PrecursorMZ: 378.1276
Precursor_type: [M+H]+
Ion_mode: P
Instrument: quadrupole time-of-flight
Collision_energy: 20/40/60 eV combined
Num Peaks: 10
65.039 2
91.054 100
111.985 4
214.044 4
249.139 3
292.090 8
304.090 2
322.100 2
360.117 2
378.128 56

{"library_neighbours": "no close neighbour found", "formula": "C21H19N3O2S", "diagnostic_ions": "91.054 = benzyl/tropylium", "smiles": "CC1CN(C(=O)c2cscn2)c2ccccc2N(Cc2ccccc2)C1=O"}
